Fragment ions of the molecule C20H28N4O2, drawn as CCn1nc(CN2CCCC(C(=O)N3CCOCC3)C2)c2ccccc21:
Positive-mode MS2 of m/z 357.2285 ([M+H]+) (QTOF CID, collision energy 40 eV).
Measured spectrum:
+++, > 30 %: 131.0612 [C8H7N2+] / 159.0923 [C10H11N2+]
